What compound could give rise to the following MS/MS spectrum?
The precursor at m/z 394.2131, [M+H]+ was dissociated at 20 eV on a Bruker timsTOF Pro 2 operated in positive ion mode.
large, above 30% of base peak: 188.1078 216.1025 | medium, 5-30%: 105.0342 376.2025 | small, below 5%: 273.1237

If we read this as [M+H]+, the neutral should be 394.2131 - 1.0073 = 393.2058 Da.
61 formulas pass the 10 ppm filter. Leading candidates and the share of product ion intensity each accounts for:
C16H27N9OS -0.3 ppm, 100%
C20H28FN3O4 -1.4 ppm, 100%
C23H27N3O3 +1.5 ppm, 100%
C21H32NO4P -2.7 ppm, 100%
C22H32ClNO3 -3.2 ppm, 100%
Candidate C23H27N3O3 preferred (+1.5 ppm, RDBE 12); candidates such as C16H27N9OS achieve the same coverage only with more heteroatom kinds.
Annotated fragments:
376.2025 C23H26N3O2+, loss of water (H2O)
216.1025 C13H14NO2+, loss of C10H14N2O
188.1078 C12H14NO+, loss of C11H14N2O2
105.0342 C7H5O+, loss of C16H23N3O2; benzoyl
The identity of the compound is CC1(C(=O)NCC(=O)NCCc2ccccc2)CCCN1C(=O)c1ccccc1, formula C23H27N3O3.
